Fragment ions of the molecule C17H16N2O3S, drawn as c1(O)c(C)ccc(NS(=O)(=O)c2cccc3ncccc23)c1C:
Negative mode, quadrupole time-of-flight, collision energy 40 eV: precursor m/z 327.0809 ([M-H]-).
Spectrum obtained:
128.051 ... 999
134.062 ... 20
144.045 ... 89
192.013 ... 289
263.119 ... 30
